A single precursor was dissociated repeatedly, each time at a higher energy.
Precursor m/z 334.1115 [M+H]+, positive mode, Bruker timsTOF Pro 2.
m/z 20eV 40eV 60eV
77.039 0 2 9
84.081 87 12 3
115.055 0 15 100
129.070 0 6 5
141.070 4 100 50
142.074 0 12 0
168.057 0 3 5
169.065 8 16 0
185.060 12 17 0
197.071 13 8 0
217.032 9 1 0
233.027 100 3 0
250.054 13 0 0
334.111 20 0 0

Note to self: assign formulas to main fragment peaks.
250.054 C12H12NO3S+; 233.027 C12H9O3S+; 169.065 C12H9O+; 141.070 C11H9+; 84.081 C5H10N+
Formula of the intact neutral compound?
C17H19NO4S
Output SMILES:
O=S(=O)(NCC1CCCO1)c1ccc(Oc2ccccc2)cc1
Compound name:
N-[(oxolan-2-yl)methyl]-4-phenoxybenzene-1-sulfonamide
